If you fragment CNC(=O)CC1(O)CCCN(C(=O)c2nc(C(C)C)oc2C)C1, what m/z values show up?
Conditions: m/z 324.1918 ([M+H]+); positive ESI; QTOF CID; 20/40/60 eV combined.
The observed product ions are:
strong (> 30 %)	152.0715 306.1823 324.1928
medium (5–30 %)	82.0662 96.0817 110.0244 110.0610 124.0765 138.0929 155.1185 181.0985 247.1468 275.1399 288.1716
weak (≤ 5 %)	81.0707 126.0920 137.1082 170.0821 246.1607
